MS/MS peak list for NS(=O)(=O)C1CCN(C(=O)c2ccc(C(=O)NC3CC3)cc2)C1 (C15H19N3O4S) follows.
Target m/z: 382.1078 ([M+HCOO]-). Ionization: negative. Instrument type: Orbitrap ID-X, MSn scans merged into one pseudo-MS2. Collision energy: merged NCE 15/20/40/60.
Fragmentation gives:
{336.102 100 <C15H18N3O4S->, 79.981 67 <H2NO2S->, 61.970 30 <NOS->, 63.962 8 <O2S->}
